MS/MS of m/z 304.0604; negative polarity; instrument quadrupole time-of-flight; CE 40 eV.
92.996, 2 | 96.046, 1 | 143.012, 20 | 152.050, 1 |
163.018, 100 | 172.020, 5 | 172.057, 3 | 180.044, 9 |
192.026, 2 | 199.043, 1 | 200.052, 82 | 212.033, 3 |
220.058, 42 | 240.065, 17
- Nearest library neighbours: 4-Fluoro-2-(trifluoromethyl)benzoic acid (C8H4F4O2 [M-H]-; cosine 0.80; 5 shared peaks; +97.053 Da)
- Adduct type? [M-H]-
- Which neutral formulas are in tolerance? C9H17ClFNO7 (-0.3 ppm), C12H12N5O3P (-0.3 ppm), C13H11F4NO3 (+0.6 ppm), C10H18ClF2NO3S (+4.2 ppm); 57 CHNOPSFCl formulas within 10 ppm
- Which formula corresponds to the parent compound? C13H11F4NO3
- Main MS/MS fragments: 220.058 C12H8F2NO-; 180.044 C7H6F4N-; 172.057 C11H7FN-; 163.018 C7H3F4-; 143.012 C7H2F3-
- Deduced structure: c1c(F)cc(C(=O)N2CCCC2C(=O)O)cc1C(F)(F)F
